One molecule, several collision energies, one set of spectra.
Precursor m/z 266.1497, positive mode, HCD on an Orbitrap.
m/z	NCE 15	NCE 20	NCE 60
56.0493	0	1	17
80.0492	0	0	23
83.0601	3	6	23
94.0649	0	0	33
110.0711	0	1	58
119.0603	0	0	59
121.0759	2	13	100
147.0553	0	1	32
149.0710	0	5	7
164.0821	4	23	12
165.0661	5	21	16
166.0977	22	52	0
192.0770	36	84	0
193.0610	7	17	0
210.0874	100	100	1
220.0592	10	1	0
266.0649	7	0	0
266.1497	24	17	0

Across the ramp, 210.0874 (C9H12N3O3+) is the base peak at the low end and 121.0759 (C7H9N2+) at the high end.
Q: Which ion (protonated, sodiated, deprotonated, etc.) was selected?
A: [M+H]+
Q: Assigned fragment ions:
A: 210.0874 C9H12N3O3+, 193.0610 C9H9N2O3+, 192.0770 C9H10N3O2+, 166.0977 C8H12N3O+, 165.0661 C8H9N2O2+, 164.0821 C8H10N3O+, 147.0553 C8H7N2O+, 121.0759 C7H9N2+
Q: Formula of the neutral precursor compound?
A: C13H19N3O3
Q: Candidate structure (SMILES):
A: Cn1cc(C2C(C(=O)O)CC(=O)N2C(C)(C)C)cn1
